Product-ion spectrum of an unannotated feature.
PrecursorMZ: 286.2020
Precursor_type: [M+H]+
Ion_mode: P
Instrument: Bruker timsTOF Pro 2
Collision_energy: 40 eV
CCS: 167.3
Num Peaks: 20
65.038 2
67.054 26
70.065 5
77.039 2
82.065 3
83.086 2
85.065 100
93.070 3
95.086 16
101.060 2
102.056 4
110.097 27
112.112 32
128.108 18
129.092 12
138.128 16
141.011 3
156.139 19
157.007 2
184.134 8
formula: C15H27NO4
smiles: CCC1(O)CCN(C(=O)C(C)OCC2CCCO2)CC1
